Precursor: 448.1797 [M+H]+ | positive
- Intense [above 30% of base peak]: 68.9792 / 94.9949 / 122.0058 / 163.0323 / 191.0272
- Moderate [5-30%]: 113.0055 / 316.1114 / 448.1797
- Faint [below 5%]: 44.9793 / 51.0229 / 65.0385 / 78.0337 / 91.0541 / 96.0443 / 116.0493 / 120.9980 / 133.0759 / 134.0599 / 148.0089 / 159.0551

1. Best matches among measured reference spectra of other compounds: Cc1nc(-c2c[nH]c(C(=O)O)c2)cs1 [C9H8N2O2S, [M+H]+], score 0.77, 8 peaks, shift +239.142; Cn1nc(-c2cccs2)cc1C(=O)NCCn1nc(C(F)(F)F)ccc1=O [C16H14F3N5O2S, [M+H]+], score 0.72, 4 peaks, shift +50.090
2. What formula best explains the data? C24H25N5O2S
3. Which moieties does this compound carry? amide; benzene ring; piperidine; thiophene; pyrazole
4. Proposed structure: c1ccc(-c2noc(CC3CCCN(C(=O)c4cc(-c5cccs5)nn4C)C3)n2)c(C)c1
5. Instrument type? Orbitrap ID-X, MSn scans merged into one pseudo-MS2
6. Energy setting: merged NCE 20/30/40/60
